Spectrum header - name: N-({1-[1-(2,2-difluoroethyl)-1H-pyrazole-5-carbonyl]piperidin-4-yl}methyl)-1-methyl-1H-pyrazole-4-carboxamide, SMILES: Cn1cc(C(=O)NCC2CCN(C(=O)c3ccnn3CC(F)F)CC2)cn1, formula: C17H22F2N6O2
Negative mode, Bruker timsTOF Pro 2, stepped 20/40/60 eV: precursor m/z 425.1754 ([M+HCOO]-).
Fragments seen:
strong (>30%): 134.036 339.156 359.163
medium (5-30%): 379.171 425.177
Collision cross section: 202.9
